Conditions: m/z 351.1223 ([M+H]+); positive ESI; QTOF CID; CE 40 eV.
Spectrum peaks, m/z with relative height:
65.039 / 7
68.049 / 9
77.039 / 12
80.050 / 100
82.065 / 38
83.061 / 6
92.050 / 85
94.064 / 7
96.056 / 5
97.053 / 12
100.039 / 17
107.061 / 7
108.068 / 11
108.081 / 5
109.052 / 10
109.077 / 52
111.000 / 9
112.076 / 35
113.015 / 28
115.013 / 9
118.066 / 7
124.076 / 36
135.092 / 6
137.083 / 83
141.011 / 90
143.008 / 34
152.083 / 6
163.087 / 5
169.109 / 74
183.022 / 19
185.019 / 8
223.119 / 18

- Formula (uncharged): C16H19ClN4O3
- Structure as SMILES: COC1CN(C(=O)CCOc2ccccc2Cl)CC1c1c[nH]nn1
